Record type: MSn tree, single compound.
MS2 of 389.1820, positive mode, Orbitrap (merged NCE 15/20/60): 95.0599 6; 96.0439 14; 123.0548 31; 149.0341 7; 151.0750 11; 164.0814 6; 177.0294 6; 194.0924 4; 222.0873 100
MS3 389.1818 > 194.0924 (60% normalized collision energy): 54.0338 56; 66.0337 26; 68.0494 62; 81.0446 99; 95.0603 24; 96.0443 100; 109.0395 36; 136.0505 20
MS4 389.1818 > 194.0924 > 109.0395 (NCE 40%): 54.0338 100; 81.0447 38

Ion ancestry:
C19H25N4O5+ -(C10H13NO3)-> C9H12N3O2+ -(C4H7NO)-> C5H5N2O+
Adduct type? [M+H]+. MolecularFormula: C19H24N4O5. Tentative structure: CCNC(=O)Nc1ccc(OCC(=O)NCc2cc(OC)cc(OC)c2)nc1. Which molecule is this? N-[(3,5-DIMETHOXYPHENYL)METHYL]-2-({5-[(ETHYLCARBAMOYL)AMINO]PYRIDIN-2-YL}OXY)ACETAMIDE.
